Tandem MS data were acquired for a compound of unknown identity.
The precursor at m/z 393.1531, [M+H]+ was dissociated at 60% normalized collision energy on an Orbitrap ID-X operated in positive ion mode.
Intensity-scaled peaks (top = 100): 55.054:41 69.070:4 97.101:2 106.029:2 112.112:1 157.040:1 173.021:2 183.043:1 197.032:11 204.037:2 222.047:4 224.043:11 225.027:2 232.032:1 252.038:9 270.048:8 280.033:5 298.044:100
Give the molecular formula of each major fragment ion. 298.044 C15H6F2N3O2+; 280.033 C12H5F3N3O2+; 252.038 C11H5F3N3O+; 224.043 C10H5F3N3+; 69.070 C5H9+; 55.054 C4H7+. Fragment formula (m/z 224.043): C10H5F3N3+. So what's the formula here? C19H19F3N4O2. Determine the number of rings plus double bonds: 11. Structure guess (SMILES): CC1CCCC(C)N1C(=O)c1cc2nc(-c3ccco3)cc(C(F)(F)F)n2n1. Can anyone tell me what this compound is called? (2,6-dimethylpiperidin-1-yl)[5-(furan-2-yl)-7-(trifluoromethyl)pyrazolo[1,5-a]pyrimidin-2-yl]methanone.
